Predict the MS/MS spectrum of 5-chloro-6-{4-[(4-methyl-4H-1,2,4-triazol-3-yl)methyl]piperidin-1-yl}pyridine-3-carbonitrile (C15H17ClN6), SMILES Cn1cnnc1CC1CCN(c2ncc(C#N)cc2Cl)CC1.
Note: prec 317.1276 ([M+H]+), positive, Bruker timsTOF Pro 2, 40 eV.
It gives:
[
164.1191 100 C9H14N3+
110.0720 51 C5H8N3+
97.0642 25 C4H7N3+
136.0876 24 C7H10N3+
317.1286 17 C15H18ClN6+
166.0175 16 C7H5ClN3+
218.0490 12 C11H9ClN3+
]
